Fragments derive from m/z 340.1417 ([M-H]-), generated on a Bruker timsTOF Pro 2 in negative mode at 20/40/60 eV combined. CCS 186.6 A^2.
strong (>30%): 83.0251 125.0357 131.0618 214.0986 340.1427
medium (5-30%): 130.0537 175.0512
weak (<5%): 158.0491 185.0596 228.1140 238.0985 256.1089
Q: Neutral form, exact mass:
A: 341.1488
Q: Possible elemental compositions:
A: C17H19N5O3 (+0.5 ppm), C14H28FNO3S2 (-1.4 ppm), C12H20ClN9O (+3.1 ppm), C15H18F3N5O (+7.7 ppm); 43 CHNOPSFCl formulas within 10 ppm
Q: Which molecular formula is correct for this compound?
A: C17H19N5O3
Q: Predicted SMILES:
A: Cc1cc(C(=O)N2CC(C)OC(c3nnc(C)o3)C2)c2n[nH]cc2c1
